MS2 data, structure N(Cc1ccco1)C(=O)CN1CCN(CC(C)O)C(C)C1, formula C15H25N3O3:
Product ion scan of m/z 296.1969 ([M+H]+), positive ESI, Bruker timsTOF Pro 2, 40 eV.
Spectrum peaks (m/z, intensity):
70.065; 18 | 72.081; 17
81.034; 100 | 82.065; 8
84.081; 29 | 96.081; 7
98.097; 19 | 100.076; 28
102.092; 32 | 111.092; 71
112.099; 54 | 114.091; 8
128.108; 13 | 153.139; 8
156.126; 96 | 171.150; 87
Ion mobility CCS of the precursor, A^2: 170.6
